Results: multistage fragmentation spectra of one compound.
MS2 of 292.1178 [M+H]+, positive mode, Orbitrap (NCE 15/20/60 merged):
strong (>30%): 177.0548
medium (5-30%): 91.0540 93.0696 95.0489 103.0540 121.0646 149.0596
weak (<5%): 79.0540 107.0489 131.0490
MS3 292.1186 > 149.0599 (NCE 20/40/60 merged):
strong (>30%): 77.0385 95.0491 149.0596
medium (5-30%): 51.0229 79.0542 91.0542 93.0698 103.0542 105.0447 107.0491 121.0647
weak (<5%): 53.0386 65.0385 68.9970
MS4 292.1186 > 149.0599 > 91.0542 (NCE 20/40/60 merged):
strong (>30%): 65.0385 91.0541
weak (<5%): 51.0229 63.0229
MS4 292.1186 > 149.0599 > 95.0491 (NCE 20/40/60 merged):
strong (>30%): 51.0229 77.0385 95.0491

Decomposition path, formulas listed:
C15H18NO5+ -(C6H9NO3)-> C9H9O2+ -(C2H2O2)-> C7H7+
C15H18NO5+ -(C6H9NO3)-> C9H9O2+ -(C3H2O)-> C6H7O+
{"formula": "C15H17NO5", "smiles": "O=C(NC(C(=O)O)c1ccc2c(c1)CCO2)C1CCCO1"}
